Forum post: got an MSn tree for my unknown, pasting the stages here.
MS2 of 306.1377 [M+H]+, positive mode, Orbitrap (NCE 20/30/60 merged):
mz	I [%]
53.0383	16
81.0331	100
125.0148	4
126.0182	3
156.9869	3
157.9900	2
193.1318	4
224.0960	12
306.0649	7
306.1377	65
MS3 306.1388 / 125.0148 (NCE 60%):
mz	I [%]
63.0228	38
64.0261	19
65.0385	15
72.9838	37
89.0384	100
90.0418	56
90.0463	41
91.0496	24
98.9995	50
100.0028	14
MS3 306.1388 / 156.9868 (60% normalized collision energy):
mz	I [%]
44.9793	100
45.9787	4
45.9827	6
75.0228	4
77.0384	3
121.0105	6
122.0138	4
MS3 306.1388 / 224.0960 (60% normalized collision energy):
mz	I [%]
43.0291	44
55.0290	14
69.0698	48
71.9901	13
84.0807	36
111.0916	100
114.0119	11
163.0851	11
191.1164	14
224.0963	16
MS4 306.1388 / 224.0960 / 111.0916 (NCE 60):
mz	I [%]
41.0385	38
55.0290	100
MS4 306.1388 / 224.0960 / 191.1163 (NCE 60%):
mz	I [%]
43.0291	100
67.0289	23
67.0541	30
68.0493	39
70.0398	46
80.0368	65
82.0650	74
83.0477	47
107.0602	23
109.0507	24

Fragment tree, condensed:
C14H20N5OS+, minus C5H6O gives C9H14N5S+, minus HS gives C9H13N5+
Write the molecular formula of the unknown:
C14H19N5OS
Any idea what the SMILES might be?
Nc1nc(CSCc2ccco2)nc(N2CCCCC2)n1
